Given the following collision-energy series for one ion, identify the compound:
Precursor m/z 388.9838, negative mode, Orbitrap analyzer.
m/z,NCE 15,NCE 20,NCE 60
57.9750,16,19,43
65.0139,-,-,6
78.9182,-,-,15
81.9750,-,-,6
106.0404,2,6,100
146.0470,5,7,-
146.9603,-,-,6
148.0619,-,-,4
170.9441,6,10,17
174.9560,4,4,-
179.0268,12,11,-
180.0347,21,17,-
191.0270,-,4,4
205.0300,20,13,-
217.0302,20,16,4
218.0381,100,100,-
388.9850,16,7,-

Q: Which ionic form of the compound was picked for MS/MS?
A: [M-H]-
Q: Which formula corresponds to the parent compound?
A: C14H11BrN6OS
Q: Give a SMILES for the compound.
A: Cc1cc(-c2nnc3sc(COc4ccc(Br)cc4)nn23)n[nH]1
